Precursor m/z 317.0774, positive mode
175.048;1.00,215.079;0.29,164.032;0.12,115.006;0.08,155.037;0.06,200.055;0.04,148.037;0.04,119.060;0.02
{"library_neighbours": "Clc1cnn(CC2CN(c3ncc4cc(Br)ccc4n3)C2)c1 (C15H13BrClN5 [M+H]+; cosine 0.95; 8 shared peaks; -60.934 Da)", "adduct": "[M+H]+", "candidate_formulas": "C13H12ClF3N4 (-0.4 ppm), C8H9F5N6O2 (-1.9 ppm), C12H16ClF3O4 (+3.8 ppm), C18H17ClOS (+4.0 ppm), C11H16F3O5P (+4.4 ppm); 36 CHNOPSFCl formulas within 5 ppm", "formula": "C13H12ClF3N4", "smiles": "FC(F)(F)c1ccc(N2CC(Cn3cc(Cl)cn3)C2)nc1", "name": "2-{3-[(4-chloro-1H-pyrazol-1-yl)methyl]azetidin-1-yl}-5-(trifluoromethyl)pyridine", "instrument": "Orbitrap ID-X", "collision_energy": "NCE 60"}
